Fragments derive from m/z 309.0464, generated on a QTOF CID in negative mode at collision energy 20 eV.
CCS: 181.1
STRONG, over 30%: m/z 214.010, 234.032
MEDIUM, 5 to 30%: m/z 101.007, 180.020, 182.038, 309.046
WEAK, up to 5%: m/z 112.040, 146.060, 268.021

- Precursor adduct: [M-H]-
- Monoisotopic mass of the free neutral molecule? 310.0543
- State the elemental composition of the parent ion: C14H14ClN2O2S-
- Suggest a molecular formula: C14H15ClN2O2S
- Please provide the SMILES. Cc1nocc1CSCC(=O)NCc1cccc(Cl)c1
